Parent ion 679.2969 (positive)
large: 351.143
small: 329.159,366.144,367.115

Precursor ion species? [2M+Na]+. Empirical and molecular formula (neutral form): C17H20N4O3. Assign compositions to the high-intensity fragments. 351.143 C17H20N4NaO3+. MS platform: Bruker timsTOF Pro 2. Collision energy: stepped 20/40/60 eV. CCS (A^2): 245.0.
